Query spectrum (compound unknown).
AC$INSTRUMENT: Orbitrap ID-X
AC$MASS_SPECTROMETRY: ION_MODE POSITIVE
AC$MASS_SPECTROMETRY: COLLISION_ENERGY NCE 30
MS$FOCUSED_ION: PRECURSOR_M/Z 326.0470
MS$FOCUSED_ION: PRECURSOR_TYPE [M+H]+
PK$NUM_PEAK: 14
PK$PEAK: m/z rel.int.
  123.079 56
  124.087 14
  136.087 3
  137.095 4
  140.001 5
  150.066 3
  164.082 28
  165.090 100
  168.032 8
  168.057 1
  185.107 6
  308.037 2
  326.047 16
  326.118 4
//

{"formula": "C14H13Cl2N3O2", "smiles": "Cc1cc(C)nc(NC(=O)COc2ccc(Cl)cc2Cl)n1"}
